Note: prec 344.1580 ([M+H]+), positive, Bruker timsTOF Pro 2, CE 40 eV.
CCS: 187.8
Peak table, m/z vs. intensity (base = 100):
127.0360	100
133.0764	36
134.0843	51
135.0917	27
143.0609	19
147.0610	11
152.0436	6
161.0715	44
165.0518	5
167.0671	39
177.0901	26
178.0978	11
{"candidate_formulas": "C19H19F2N3O (+3.2 ppm), C13H29NO5S2 (+5.9 ppm), C18H21N3O4 (-7.2 ppm), C13H24ClF2N3O3 (+9.6 ppm); 49 CHNOPSFCl formulas within 10 ppm", "formula": "C19H19F2N3O", "fragments": "161.0715 C9H9N2O+, 134.0843 C8H10N2+, 127.0360 C7H5F2+", "rdbe": "11", "smiles": "NC(=O)N1CCc2ccc(NC3CC(c4cc(F)cc(F)c4)C3)cc21"}
